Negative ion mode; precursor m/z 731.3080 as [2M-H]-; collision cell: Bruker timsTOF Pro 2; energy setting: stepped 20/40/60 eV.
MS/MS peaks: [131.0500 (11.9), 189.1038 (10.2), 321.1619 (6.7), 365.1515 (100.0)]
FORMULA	C21H22N2O4
SMILES	Cc1ccccc1CC(=O)N1CCN(C(=O)c2ccc(C(=O)O)cc2)CC1
NAME	4-{4-[2-(2-methylphenyl)acetyl]piperazine-1-carbonyl}benzoic acid
